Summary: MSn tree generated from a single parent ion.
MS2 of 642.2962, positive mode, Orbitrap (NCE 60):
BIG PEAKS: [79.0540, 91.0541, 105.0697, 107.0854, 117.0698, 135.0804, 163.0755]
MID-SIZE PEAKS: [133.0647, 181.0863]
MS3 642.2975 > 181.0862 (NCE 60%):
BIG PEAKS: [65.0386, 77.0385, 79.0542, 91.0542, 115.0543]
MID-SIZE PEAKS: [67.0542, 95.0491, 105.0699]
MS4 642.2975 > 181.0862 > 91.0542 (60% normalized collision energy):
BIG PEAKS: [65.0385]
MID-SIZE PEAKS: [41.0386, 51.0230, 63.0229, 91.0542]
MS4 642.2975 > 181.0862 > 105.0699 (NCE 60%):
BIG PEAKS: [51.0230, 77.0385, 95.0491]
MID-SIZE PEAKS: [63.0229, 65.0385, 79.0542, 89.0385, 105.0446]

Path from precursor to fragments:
C27H48NO16+ -(C17H35NO13)-> C10H13O3+ -(C3H6O3)-> C7H7+
C27H48NO16+ -(C17H35NO13)-> C10H13O3+ -(C2H4O3)-> C8H9+
{"adduct": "[M+NH4]+", "formula": "C27H44O16", "np_class": "Terpenoids / Monoterpenoids / Iridoids monoterpenoids", "name": "Kanokoside D", "smiles": "CC(C)CC(=O)OC1OC=C(COC2OC(COC3OC(CO)C(O)C(O)C3O)C(O)C(O)C2O)C2CC(O)C(CO)C12"}
